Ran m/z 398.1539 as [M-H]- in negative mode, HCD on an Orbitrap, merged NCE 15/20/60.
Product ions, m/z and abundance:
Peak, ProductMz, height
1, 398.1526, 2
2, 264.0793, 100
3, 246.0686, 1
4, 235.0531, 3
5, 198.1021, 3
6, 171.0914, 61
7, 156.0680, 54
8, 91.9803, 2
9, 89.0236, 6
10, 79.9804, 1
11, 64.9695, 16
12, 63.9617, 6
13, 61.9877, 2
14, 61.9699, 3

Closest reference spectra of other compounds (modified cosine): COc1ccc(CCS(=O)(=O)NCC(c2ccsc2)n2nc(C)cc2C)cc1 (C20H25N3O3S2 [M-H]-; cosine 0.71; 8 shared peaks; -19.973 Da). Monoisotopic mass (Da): 399.1617. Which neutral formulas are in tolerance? C21H25N3O3S (-1.2 ppm), C14H22FN9O2S (+2.6 ppm), C14H27F5NO4P (+3.5 ppm); 56 CHNOPSFCl formulas within 5 ppm. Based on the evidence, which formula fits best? C21H25N3O3S. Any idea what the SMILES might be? COc1ccc(CCS(=O)(=O)NCCc2ccc(-c3ccnn3C)cc2)cc1.
